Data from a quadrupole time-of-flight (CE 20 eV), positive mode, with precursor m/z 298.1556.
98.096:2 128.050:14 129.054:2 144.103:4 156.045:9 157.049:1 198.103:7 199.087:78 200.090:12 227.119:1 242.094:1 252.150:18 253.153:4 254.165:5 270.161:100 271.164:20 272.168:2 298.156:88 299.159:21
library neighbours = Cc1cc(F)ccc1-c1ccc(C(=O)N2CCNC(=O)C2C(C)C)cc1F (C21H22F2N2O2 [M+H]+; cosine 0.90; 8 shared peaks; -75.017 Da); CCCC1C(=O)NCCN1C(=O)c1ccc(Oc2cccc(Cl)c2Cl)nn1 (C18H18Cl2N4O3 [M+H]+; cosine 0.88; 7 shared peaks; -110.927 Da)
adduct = [M+H]+
formula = C17H19N3O2
smiles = CC(C)C1C(=O)NCCN1C(=O)c1nccc2ccccc12
